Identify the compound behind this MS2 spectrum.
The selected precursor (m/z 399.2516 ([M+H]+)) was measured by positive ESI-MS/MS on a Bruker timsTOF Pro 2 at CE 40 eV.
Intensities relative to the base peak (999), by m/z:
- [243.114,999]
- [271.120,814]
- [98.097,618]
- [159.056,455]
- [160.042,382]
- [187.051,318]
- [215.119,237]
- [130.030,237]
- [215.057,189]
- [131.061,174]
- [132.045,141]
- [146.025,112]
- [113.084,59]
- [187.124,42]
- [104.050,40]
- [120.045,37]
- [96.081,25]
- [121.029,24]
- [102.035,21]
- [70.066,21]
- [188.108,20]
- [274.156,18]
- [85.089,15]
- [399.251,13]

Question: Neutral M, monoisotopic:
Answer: 398.2430
Question: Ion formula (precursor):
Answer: C21H31N6O2+
Question: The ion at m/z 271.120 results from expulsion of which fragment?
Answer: C7H16N2
Question: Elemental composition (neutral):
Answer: C21H30N6O2
Question: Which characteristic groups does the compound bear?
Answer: amide; tertiary amine; benzene ring; piperidine
Question: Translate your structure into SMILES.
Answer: C1C(N(C)C(=O)c2ccc(NC(=O)c3cn(C(C)(C)C)nn3)cc2)CCCN1C
